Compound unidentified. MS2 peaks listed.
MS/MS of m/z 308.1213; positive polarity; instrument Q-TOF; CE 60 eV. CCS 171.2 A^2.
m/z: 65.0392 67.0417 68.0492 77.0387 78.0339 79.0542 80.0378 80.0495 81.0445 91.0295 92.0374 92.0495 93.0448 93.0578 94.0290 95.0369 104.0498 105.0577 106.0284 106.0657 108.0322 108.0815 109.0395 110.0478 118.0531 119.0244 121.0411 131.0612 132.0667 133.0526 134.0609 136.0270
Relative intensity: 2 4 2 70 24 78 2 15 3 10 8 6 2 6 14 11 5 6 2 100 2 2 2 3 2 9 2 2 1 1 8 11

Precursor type [M+H]+; M(neutral) = 308.1213 - 1.0073 = 307.1140 Da.
Formula: C15H15F2N3O2, +2.6 ppm, RDBE 9 (one of 36 candidates at 10 ppm).
Sub-formulas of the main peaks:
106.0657 C7H8N+, loss of C8H8F2N2O2
94.0290 C5H4NO+, loss of C10H12F2N2O
80.0495 C5H6N+, loss of C10H10F2N2O2
78.0339 C5H4N+, loss of C10H12F2N2O2
77.0387 C6H5+, loss of C9H11F2N3O2
It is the C15H15F2N3O2 compound drawn as O=C(Nc1cccnc1OCC(F)F)c1cccn1C1CC1.
